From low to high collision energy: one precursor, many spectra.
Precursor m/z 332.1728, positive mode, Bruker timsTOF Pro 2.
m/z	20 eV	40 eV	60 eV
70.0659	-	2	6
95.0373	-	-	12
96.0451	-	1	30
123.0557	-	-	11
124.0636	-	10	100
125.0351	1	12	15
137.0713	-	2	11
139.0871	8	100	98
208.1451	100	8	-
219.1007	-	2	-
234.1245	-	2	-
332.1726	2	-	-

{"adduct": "[M+H]+", "fragments": "208.1451 C11H18N3O+; 139.0871 C7H11N2O+; 137.0713 C7H9N2O+; 125.0351 C5H5N2O2+; 123.0557 C6H7N2O+; 96.0451 C5H6NO+", "formula": "C16H21N5O3", "smiles": "Cc1cc(NC(=O)N2CCC(Oc3cccnc3N(C)C)C2)no1"}
